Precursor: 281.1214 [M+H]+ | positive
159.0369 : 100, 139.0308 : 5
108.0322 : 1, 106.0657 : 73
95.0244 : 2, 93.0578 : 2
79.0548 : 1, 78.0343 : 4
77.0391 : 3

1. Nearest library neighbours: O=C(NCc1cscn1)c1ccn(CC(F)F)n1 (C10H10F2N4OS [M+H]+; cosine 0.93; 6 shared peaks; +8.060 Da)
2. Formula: C13H14F2N4O
3. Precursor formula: C13H15F2N4O+
4. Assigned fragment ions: 159.0369 C6H5F2N2O+, 139.0308 C6H4FN2O+, 78.0343 C5H4N+
5. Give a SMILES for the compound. C(F)(F)Cn1ccc(C(=O)NCCc2cccnc2)n1
6. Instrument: Bruker timsTOF Pro 2
7. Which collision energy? 40 eV
8. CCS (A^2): 161.0
